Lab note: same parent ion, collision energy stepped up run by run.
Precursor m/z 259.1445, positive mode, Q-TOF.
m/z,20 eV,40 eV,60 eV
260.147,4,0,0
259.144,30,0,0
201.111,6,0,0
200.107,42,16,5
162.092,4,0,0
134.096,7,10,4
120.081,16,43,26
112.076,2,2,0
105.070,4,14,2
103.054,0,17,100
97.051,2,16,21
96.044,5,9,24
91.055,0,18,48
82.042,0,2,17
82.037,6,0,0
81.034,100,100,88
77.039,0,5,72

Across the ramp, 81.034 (C5H5O+) is the base peak at the low end and 103.054 (C8H7+) at the high end.
Adduct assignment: [M+H]+. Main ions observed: 200.107 C13H14NO+; 134.096 C9H12N+; 120.081 C8H10N+; 105.070 C8H9+; 103.054 C8H7+; 97.051 C5H7NO+; 96.044 C5H6NO+; 91.055 C7H7+. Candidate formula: C15H18N2O2. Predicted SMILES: CN(Cc1ccco1)C(=O)C(N)Cc1ccccc1.
